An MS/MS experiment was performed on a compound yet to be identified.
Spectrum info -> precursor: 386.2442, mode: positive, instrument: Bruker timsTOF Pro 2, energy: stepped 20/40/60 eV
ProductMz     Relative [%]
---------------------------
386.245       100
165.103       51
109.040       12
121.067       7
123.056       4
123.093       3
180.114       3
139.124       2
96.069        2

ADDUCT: [M+H]+
FORMULA: C22H31N3O3
SMILES: CC(C)(C)c1nn(C)cc1C(=O)NCC1(c2ccc(OC)cc2)CCOCC1
